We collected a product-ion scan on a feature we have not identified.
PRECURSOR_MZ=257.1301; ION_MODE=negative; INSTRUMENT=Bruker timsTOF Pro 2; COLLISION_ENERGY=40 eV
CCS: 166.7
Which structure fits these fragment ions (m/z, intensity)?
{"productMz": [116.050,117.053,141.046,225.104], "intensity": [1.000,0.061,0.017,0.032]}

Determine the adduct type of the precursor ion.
[M-H]-
What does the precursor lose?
CH4O (methanol) to 225.104
From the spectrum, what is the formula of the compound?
C15H18N2O2
Propose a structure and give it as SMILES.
COC1CCCC1NC(=O)c1cc2ccccc2[nH]1
